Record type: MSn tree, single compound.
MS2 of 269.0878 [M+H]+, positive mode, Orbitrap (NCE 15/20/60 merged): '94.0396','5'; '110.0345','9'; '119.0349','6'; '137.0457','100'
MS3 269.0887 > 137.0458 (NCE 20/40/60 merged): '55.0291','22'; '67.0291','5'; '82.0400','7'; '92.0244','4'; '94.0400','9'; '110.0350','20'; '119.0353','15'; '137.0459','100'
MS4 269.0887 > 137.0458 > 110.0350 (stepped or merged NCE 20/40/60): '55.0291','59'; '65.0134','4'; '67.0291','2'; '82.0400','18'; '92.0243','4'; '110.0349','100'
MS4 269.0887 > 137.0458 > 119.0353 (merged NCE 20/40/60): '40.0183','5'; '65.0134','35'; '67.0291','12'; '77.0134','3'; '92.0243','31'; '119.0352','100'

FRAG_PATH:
C10H13N4O5+ -(C5H8O4)-> C5H5N4O+ -(CHN)-> C4H4N3O+
C10H13N4O5+ -(C5H8O4)-> C5H5N4O+ -(H2O)-> C5H3N4+
1. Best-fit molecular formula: C10H12N4O5
2. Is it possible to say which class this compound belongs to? Purine nucleosides
3. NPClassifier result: Carbohydrates / Nucleosides / Purine nucleos(t)ides
4. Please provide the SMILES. O=c1nc[nH]c2c1ncn2C1OC(CO)C(O)C1O
5. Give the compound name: inosine
6. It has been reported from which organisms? Homo sapiens, Fritillaria thunbergii, Escherichia coli and 10 more
